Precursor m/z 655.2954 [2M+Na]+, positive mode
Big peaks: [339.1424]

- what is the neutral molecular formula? C16H20N4O3
- Instrument: Bruker timsTOF Pro 2
- Energy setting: 20 eV
- Collision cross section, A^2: 244.4
